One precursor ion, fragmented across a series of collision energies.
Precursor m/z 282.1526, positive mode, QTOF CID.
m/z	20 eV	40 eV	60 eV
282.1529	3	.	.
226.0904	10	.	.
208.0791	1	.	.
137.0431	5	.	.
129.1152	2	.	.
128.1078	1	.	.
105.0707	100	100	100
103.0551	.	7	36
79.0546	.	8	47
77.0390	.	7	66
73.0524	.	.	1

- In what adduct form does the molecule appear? [M+H]+
- Peak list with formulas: 105.0707 C8H9+, 103.0551 C8H7+, 79.0546 C6H7+, 77.0390 C6H5+
- What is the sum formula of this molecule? C15H23NO2S
- Canonical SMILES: Cc1cccc(CS(=O)C(C)C(=O)NC(C)(C)C)c1
